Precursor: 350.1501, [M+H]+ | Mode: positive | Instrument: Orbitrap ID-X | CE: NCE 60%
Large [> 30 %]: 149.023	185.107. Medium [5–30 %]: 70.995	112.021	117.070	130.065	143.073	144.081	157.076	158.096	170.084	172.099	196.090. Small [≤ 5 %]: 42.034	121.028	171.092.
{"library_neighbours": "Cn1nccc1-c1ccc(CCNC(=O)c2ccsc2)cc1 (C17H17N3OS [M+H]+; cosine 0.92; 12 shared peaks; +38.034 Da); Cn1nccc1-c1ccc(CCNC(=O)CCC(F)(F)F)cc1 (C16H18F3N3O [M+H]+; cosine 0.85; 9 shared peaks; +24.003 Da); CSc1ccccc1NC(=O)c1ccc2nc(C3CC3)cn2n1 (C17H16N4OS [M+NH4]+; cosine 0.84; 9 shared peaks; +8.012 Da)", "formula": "C20H19N3O3", "rdbe": "13", "smiles": "Cn1nccc1-c1ccc(CCNC(=O)c2ccc3c(c2)OCO3)cc1"}
